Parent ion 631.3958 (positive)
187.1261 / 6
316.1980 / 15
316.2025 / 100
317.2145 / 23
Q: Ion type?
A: [2M+H]+
Q: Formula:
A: C18H25N3O2
Q: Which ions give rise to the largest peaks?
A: 316.2025 C18H26N3O2+
Q: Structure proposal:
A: CC(C)CC(NC(=O)C1COC(C)C1)c1nc2ccccc2[nH]1
Q: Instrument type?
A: Bruker timsTOF Pro 2
Q: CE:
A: 40 eV
